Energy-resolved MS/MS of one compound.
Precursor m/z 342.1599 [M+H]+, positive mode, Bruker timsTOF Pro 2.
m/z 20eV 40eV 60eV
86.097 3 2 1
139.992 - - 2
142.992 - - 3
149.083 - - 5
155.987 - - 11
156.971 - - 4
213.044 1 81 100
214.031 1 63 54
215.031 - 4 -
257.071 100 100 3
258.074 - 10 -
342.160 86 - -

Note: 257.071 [C9H13N4O3S+] is the top peak at low CE, replaced by 213.044 [C7H9N4O2S+] once the energy is high.
1. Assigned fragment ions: 257.071 C9H13N4O3S+; 213.044 C7H9N4O2S+; 155.987 C4H2N3O2S+
2. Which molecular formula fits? C14H23N5O3S
3. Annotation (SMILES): CN1CCN(C(=O)c2cc3n(n2)CCN(C)S3(=O)=O)C(C)(C)C1
